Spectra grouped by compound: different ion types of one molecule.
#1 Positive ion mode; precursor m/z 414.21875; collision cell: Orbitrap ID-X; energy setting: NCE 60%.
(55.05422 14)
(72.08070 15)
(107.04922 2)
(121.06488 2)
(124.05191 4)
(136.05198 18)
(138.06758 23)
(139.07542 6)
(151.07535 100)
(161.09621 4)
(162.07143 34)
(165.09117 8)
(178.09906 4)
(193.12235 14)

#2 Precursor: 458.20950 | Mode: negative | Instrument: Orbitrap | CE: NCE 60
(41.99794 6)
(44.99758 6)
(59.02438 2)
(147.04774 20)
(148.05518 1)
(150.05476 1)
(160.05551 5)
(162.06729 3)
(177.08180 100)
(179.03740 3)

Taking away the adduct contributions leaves 413.2115 from 414.21875 as [M+H]+, 413.2113 from 458.20950 as [M+HCOO]-.
formula	C23H28FN3O3
fragments	from the [M+HCOO]- precursor, 41.99794 CNO-
smiles	COc1ccc(C(NC(=O)NCCc2c[nH]c3ccc(F)cc23)C(C)C)cc1OC
